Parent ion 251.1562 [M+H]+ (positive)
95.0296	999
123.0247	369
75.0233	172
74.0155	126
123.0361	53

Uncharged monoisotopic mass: 250.1481
Possible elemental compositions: C14H19FN2O (+3.1 ppm), C13H24ClFO (-4.2 ppm), C17H18N2 (+7.7 ppm); 8 CHNOPSFCl formulas within 10 ppm
Neutral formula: C14H19FN2O
Write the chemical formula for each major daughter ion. 123.0247 C7H4FO+; 95.0296 C6H4F+; 75.0233 C6H3+
Which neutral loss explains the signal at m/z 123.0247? C7H16N2
Calc. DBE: 6
Which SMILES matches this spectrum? CC1CCCN(C(=O)c2ccc(F)cc2)C1CN
Instrument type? Bruker timsTOF Pro 2
Energy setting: 60 eV
Collision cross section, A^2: 159.4
